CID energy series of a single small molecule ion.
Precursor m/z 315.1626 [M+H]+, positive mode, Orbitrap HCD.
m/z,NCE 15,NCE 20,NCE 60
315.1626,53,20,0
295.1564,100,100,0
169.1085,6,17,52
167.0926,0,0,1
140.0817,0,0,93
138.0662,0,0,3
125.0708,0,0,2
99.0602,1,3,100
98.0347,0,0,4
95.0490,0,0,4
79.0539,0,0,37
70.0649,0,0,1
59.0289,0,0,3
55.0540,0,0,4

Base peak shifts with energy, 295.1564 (C14H20FN4O2+) first, then 99.0602 (C6H8F+) at the top of the ramp.
Product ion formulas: 295.1564 C14H20FN4O2+, 169.1085 C7H13N4O+, 140.0817 C6H10N3O+, 99.0602 C6H8F+, 79.0539 C6H7+. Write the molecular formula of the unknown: C14H20F2N4O2. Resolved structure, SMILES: C1(C(=O)N2CCCC(c3nc(=O)[nH][nH]3)C2)CCC(F)(F)CC1.
